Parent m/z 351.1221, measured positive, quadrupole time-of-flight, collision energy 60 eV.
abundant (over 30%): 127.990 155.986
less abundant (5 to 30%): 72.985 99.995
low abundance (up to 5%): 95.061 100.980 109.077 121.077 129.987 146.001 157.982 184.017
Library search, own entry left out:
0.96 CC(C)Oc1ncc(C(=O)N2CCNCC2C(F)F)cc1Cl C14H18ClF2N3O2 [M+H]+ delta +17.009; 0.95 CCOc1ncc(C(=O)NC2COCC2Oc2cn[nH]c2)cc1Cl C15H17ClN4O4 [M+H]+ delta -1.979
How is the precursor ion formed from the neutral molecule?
[M+H]+
Which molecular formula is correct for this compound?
C16H19ClN4O3
Proposed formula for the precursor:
C16H20ClN4O3+
Propose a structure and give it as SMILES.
CCOc1ncc(C(=O)NC2CCOC2c2cnn(C)c2)cc1Cl
